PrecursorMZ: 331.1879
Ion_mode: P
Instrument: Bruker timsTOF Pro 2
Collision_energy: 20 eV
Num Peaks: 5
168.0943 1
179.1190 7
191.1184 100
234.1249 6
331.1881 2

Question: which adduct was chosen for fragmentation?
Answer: [M+H]+
Question: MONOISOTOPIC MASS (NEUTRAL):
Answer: 330.1804
Question: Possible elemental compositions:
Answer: C16H22N6O2 (+0.6 ppm), C10H28Cl2N8 (-2.3 ppm), C16H24F6 (+7.3 ppm); 35 CHNOPSFCl formulas within 10 ppm
Question: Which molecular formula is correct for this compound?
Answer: C16H22N6O2
Question: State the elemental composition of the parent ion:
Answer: C16H23N6O2+
Question: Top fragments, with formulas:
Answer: 234.1249 C12H16N3O2+, 191.1184 C11H15N2O+, 179.1190 C10H15N2O+
Question: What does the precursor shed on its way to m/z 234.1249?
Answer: C4H7N3
Question: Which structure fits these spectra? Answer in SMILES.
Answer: CC1CN(c2ccc(CNC(=O)NCc3cc[nH]n3)cn2)CCO1
Question: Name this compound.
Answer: 1-{[6-(2-methylmorpholin-4-yl)pyridin-3-yl]methyl}-3-[(1H-pyrazol-3-yl)methyl]urea
